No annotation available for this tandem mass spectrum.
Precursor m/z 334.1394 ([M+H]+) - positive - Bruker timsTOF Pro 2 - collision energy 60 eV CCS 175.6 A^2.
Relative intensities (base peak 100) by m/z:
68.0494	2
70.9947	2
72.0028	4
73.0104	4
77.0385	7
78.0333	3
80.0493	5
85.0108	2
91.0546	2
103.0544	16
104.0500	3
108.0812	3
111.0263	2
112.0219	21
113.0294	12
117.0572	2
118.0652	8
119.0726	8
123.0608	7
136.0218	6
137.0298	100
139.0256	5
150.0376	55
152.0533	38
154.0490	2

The [M+H]+ assignment implies a neutral mass of 334.1394 - 1.0073 = 333.1321 Da.
10 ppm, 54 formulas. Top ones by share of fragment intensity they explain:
C14H21F2N3O2S -0.4 ppm, 100%
C17H20FN3OS +3.0 ppm, 98%
C14H24FN3OS2 -7.1 ppm, 100%
The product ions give C17H20FN3OS and C14H21F2N3O2S the same support; formula: C17H20FN3OS (+3.0 ppm, RDBE 9).
MS2 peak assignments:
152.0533 C8H10NS+, loss of C9H11FN2O
150.0376 C8H8NS+, loss of C9H13FN2O
137.0298 C7H7NS+, loss of C10H14FN2O
118.0652 C8H8N+, loss of C9H13FN2OS
113.0294 C5H7NS+, loss of C12H14FN2O
112.0219 C5H6NS+, loss of C12H15FN2O
103.0544 C8H7+, loss of C9H14FN3OS
Bond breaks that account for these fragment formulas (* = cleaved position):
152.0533 *C(c1nc(C)cs1)C1CC1
150.0376 *C(c1nc(C)cs1)C1CC1
137.0298 *c1csc(C(*)C2CC2)n1
118.0652 *NC(C)c1ccc(*)cc1
Note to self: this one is CC(NC(=O)NC(c1nc(C)cs1)C1CC1)c1ccc(F)cc1, C17H20FN3OS.
